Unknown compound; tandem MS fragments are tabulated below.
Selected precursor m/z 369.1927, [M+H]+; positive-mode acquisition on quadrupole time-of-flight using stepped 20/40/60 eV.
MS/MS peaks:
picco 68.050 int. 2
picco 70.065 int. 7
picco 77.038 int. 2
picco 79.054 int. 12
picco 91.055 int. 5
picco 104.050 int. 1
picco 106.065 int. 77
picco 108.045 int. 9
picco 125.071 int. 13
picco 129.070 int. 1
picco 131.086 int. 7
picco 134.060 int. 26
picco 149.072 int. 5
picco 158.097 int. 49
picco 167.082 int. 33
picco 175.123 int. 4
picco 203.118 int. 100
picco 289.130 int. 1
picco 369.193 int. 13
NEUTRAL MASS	368.1848
FRAGMENTS	203.118 C12H15N2O+; 167.082 C8H11N2O2+; 158.097 C11H12N+; 134.060 C8H8NO+; 125.071 C6H9N2O+; 108.045 C6H6NO+; 106.065 C7H8N+; 79.054 C6H7+
DIAGNOSTIC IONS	91.055 = benzyl/tropylium, 70.065 = pyrrolinium (proline/pyrrolidine immonium)
FORMULA	C20H24N4O3
SMILES	CC(=O)NCc1cc(OC2CCN(C(C(N)=O)c3ccccc3)C2)ccn1
